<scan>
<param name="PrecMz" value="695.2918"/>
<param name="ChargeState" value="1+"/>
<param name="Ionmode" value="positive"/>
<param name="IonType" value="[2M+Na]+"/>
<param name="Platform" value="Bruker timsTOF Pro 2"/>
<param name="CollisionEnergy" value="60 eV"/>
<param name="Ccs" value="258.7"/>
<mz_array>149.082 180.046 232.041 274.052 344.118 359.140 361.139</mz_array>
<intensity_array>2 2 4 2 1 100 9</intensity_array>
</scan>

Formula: C17H24N2O3S
Precursor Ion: C34H48N4NaO6S2+
Smiles: COc1ccc(C)cc1NC(=O)CSCC(=O)N1CCCCC1
